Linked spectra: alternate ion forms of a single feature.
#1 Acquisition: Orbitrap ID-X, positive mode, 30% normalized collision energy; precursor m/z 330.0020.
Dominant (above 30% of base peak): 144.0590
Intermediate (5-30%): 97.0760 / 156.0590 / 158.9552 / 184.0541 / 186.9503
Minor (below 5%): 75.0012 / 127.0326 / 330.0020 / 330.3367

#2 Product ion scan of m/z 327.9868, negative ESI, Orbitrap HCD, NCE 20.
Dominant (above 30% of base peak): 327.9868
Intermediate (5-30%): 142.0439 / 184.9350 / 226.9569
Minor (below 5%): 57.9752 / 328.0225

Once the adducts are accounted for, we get 328.9947 from 330.0020 as [M+H]+, 328.9941 from 327.9868 as [M-H]-.
1. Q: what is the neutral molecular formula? C10H12BrN5OS
2. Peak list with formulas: from the [M-H]- precursor, 184.9350 C5H2BrN2O-; 142.0439 C5H8N3S-
3. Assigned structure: CC(C)c1nnc(NC(=O)Cn2cc(Br)cn2)s1
